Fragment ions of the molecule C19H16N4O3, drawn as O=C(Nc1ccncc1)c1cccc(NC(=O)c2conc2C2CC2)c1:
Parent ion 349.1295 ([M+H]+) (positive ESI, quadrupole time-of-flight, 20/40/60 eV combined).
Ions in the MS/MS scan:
peak_list = [(90.034, 5, "C6H4N+"), (95.061, 3, "C5H7N2+"), (96.045, 28, "C5H6NO+"), (116.050, 3), (118.029, 4, "C7H4NO+"), (120.045, 3, "C7H6NO+"), (136.040, 9, "C7H6NO2+"), (146.025, 14, "C8H4NO2+"), (153.047, 3, "C10H5N2+"), (154.065, 3), (159.056, 6, "C9H7N2O+"), (171.056, 4, "C10H7N2O+"), (181.077, 3, "C12H9N2+"), (184.064, 3, "C11H8N2O+"), (210.079, 3, "C13H10N2O+"), (213.030, 3, "C11H5N2O3+"), (255.077, 28, "C14H11N2O3+"), (349.130, 100, "C19H17N4O3+")]
Ion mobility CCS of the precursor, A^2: 193.8
